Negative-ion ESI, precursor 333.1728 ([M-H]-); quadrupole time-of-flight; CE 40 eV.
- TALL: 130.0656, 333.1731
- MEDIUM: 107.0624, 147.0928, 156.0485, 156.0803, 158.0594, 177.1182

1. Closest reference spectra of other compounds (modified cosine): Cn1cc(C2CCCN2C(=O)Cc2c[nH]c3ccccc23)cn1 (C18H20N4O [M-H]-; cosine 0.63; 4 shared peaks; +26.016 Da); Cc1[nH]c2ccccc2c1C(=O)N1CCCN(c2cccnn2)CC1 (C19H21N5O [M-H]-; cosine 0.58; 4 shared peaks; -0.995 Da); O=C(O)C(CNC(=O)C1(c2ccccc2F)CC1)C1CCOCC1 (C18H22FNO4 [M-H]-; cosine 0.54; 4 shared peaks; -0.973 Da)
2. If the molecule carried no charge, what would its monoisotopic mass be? 334.1794
3. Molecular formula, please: C20H22N4O
4. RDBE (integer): 12
5. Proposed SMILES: Cc1ccnc(N2CCN(C(=O)c3c(C)[nH]c4ccccc34)CC2)c1
